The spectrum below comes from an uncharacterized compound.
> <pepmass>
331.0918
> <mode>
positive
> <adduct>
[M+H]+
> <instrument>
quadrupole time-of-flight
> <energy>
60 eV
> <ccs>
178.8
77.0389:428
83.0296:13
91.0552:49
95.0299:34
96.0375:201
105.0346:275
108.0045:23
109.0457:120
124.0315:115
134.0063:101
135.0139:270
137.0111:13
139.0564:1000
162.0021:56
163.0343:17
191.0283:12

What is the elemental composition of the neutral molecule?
C17H15FN2O2S
Predicted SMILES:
COc1ccc(CN(C)C(=O)c2ccc3ncsc3c2)cc1F
